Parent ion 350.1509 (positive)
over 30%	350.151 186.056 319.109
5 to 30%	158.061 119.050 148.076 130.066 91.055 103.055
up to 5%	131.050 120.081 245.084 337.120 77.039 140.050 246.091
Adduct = [M+H]+
Formula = C20H19N3O3
Fragments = 319.109 C19H15N2O3+, 186.056 C11H8NO2+, 158.061 C10H8NO+, 148.076 C9H10NO+, 130.066 C9H8N+, 119.050 C8H7O+, 103.055 C8H7+, 91.055 C7H7+
Groups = amide, benzene ring, pyridine, furan
Smiles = O=C(NCc1cccc(C(=O)NC)c1)c1ccc(-c2ccco2)nc1C
Instrument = Bruker timsTOF Pro 2
Collision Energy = 20/40/60 eV combined
Ccs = 176.6
